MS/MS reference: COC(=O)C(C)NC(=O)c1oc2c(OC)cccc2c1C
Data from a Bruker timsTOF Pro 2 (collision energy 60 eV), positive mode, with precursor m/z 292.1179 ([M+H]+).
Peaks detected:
77.0395 42 C6H5+
89.0383 34
90.0466 58
92.0259 8
103.0545 100 C8H7+
115.0551 11 C9H7+
118.0413 83 C8H6O+
133.0282 8
133.0663 80 C9H9O+
146.0366 17 C9H6O2+
174.0313 31 C10H6O3+
189.0560 18 C11H9O3+
CCS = 167.0
